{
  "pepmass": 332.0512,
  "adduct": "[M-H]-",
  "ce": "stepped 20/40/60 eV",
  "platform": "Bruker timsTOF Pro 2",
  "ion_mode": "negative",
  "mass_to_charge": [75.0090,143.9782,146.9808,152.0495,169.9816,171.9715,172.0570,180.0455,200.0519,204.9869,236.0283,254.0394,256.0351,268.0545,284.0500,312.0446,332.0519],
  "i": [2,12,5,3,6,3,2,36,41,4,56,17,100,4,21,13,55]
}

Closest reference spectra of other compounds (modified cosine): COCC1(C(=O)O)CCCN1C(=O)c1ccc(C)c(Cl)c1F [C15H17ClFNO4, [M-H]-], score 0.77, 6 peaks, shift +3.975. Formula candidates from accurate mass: C14H14ClF2NO4 (+1.6 ppm), C11H15ClF3NO5 (-1.8 ppm), C18H11N3O2S (+3.8 ppm), C10H7N9O5 (+4.4 ppm), C13H11F4N3OS (+7.7 ppm); 87 CHNOPSFCl formulas within 10 ppm. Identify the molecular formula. C14H14ClF2NO4. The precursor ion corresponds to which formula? C14H13ClF2NO4-. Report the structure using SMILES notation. COCC1(C(=O)O)CCCN1C(=O)c1ccc(F)c(Cl)c1F.
